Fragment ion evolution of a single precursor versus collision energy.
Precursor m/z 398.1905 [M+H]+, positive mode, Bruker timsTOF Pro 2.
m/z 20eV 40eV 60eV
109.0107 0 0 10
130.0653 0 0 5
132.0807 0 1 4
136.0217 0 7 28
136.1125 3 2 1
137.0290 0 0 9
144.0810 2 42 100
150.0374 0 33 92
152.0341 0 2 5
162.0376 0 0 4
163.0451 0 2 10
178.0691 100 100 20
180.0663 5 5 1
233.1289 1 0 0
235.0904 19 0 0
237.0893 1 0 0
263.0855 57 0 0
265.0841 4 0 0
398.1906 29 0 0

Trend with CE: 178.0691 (C10H12NS+) dominant early, 144.0810 (C10H10N+) dominant late.
1. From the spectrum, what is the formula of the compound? C22H27N3O2S
2. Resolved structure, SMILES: Cc1cc(C)c(NC(=O)CNC(=O)CN2CCCSc3ccccc32)c(C)c1
